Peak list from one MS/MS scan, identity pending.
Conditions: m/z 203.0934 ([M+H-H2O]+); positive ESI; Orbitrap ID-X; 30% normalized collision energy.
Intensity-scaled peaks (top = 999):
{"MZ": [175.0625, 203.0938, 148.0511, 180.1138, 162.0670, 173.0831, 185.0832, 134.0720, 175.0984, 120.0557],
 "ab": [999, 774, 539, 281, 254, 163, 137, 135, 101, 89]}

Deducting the [M+H-H2O]+ adduct from the precursor gives 203.0934 + 17.0033 = 220.0967 Da.
Exam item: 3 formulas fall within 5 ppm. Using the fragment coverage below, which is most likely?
C7H13FN4O3 -2.2 ppm, 0%
C10H12N4O2 +3.0 ppm, 86%
C8H17N2O3P -4.5 ppm, 0%
C10H12N4O2 accounts for the largest share of fragment intensity and is selected (+3.0 ppm, RDBE 7).
Product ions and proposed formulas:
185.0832 C10H9N4+, loss of water (H2O)
175.0984 C9H11N4+, loss of carbon monoxide (CO)
175.0625 C8H7N4O+, loss of ethylene (C2H4)
173.0831 C9H9N4+, loss of formaldehyde (CH2O)
Note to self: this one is CCn1cc(-c2nn(C)cc2C(=O)O)cn1, C10H12N4O2.
